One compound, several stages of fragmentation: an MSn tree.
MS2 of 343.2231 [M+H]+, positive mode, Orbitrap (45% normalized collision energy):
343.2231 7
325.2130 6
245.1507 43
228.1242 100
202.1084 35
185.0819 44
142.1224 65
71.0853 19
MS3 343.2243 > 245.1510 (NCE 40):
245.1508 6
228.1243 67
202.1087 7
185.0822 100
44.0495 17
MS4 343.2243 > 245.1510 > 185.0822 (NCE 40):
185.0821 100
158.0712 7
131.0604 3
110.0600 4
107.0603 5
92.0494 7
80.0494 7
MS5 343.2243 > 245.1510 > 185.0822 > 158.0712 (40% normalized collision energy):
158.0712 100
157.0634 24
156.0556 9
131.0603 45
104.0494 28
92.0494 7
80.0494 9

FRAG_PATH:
C18H27N6O+ -(C6H10O)-> C12H17N6+ -(C2H8N2)-> C10H9N4+ -(CHN)-> C9H8N3+
FORMULA	C18H26N6O
SMILES	CCC(CC)C(=O)NCCNc1ccc(Nc2cccc(C)n2)nn1
